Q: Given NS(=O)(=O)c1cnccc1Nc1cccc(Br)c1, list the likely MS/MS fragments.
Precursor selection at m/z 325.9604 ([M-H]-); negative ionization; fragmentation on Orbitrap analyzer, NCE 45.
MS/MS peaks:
MZ	rel_int
78.918	100
92.037	8
108.032	16
155.999	6
168.952	10
198.066	2
232.914	2
325.959	38
